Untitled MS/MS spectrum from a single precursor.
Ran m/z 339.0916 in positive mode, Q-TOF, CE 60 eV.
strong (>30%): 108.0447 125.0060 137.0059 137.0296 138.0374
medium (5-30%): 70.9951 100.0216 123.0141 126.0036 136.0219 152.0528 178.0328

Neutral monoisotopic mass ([M+H]+): 339.0916 - 1.0073 = 338.0843 Da
Formula: C17H14N4O2S, +1.7 ppm, RDBE 13 (one of 105 candidates at 10 ppm).
Given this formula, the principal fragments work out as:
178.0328 C9H8NOS+, loss of C8H7N3O
152.0528 C8H10NS+, loss of C9H5N3O2
138.0374 C7H8NS+, loss of C10H7N3O2
137.0296 C7H7NS+, loss of C10H8N3O2
136.0219 C7H6NS+, loss of C10H9N3O2
100.0216 C4H6NS+, loss of C13H9N3O2
Interpreted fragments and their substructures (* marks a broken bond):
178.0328 *c1sc(-c2ccc(C)o2)nc1C
100.0216 *c1nc(C)c(*)s1
Identification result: N-(2H-indazol-6-yl)-4-methyl-2-(5-methylfuran-2-yl)-1,3-thiazole-5-carboxamide (C17H14N4O2S) with SMILES Cc1ccc(-c2nc(C)c(C(=O)Nc3ccc4c[nH]nc4c3)s2)o1.
